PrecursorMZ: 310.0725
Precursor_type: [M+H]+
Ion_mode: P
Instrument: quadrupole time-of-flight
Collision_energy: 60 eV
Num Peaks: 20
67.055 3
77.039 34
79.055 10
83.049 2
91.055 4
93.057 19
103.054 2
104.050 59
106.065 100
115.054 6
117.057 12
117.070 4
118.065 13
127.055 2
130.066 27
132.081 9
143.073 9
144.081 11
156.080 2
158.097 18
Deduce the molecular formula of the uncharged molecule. C12H14F3NO3S. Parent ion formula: C12H15F3NO3S+. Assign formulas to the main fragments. 130.066 C9H8N+, 106.065 C7H8N+, 104.050 C7H6N+, 93.057 C6H7N+, 77.039 C6H5+. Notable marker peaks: 77.039 = phenyl. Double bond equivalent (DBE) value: 5. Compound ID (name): 1-(2-trifluoromethanesulfonylphenyl)piperidin-4-ol. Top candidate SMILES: O=S(=O)(c1ccccc1N1CCC(O)CC1)C(F)(F)F.
